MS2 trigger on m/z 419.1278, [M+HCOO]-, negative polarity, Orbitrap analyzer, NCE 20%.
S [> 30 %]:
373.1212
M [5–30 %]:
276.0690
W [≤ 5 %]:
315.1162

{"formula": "C19H22N2O4S", "fragments": "373.1212 C19H21N2O4S-, 315.1162 C17H19N2O2S-, 276.0690 C14H14NO3S-", "smiles": "CC(NS(=O)(=O)c1ccc(OCC(=O)NC2CC2)cc1)c1ccccc1", "name": "N-cyclopropyl-2-(4-{[(1-phenylethyl)amino]sulfonyl}phenoxy)acetamide"}
